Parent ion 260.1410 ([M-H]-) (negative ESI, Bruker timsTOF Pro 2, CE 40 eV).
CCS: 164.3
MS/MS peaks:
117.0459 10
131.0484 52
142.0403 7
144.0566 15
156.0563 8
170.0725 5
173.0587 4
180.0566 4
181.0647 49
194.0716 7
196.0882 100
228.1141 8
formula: C14H19N3O2
smiles: C1(COC)CC(OC)CN1c1nc2ccccc2[nH]1
